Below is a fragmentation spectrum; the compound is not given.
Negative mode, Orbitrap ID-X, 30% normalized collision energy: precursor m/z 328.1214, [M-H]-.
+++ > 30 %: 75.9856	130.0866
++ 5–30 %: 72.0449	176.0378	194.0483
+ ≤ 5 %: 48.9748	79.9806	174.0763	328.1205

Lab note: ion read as [M-H]-, so M = 328.1214 + 1.0073 = 329.1287 Da.
We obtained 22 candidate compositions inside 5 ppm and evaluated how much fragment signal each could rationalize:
C9H24N5O4PS 0.0 ppm, 100%
C13H25F2NO2S2 -2.4 ppm, 89%
C15H23NO5S -3.1 ppm, 100%
Equal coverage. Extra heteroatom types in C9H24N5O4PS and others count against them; C15H23NO5S stands (-3.1 ppm, RDBE 5).
Peak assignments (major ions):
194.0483 C6H12NO4S-, loss of C9H10O
176.0378 C6H10NO3S-, loss of C9H12O2
130.0866 C6H12NO2-, loss of C9H10O3S
75.9856 CH2NOS-, loss of C14H20O4
72.0449 C3H6NO-, loss of C12H16O4S
Best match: C(CS(=O)(=O)NCC1(O)CCOCC1)c1ccc(OC)cc1 [C15H23NO5S]
